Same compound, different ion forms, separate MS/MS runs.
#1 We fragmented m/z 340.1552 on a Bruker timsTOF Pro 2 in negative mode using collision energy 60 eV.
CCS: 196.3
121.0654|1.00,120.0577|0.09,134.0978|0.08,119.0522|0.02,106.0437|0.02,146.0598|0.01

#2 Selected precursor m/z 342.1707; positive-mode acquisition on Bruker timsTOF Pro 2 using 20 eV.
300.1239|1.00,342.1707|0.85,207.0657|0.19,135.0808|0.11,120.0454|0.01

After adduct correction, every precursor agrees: 341.1625 from 340.1552 as [M-H]-; 341.1634 from 342.1707 as [M+H]+.
Deduce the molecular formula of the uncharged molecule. C20H23NO4. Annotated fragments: from the [M+H]+ precursor, 300.1239 C17H18NO4+, 207.0657 C11H11O4+, 135.0808 C9H11O+. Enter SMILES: Cc1cc(C(=O)Nc2ccccc2C(C)C)cc(C)c1OCC(=O)O.
